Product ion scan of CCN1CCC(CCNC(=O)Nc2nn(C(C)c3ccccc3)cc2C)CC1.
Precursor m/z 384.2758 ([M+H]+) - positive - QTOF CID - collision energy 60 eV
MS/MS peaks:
strong, > 30 % at m/z 105.070,124.051,140.144.
medium, 5–30 % at m/z 77.039,79.054,98.072,103.055,112.112,183.150.
weak, ≤ 5 % at m/z 84.081,96.056.
Collision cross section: 199.6
